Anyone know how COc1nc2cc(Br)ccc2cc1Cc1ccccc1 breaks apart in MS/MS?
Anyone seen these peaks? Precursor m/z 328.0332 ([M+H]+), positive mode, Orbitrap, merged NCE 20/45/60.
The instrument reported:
big peaks (>30%): m/z 217.088 [C16H11N+] / 237.986 [C10H9BrNO+] / 249.986 [C11H9BrNO+] / 296.007 [C16H11BrN+] / 328.033 [C17H15BrNO+]
mid-size peaks (5-30%): m/z 141.057 [C10H7N+] / 219.975 [C10H7BrN+] / 312.001 [C16H11BrNO+]
